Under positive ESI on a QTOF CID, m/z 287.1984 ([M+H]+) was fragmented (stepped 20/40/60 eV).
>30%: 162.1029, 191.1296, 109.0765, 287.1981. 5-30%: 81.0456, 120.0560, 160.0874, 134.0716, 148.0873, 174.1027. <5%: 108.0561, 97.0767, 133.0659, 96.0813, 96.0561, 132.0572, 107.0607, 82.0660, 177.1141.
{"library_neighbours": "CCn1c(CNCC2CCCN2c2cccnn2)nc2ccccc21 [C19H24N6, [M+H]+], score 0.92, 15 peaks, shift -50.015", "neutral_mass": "286.1906", "formula": "C15H22N6", "fragments": "191.1296 C10H15N4+; 162.1029 C9H12N3+; 160.0874 C9H10N3+; 148.0873 C8H10N3+; 134.0716 C7H8N3+; 120.0560 C6H6N3+; 109.0765 C6H9N2+; 81.0456 C4H5N2+", "smiles": "CCn1ccnc1CNCC1CCCN1c1cccnn1"}
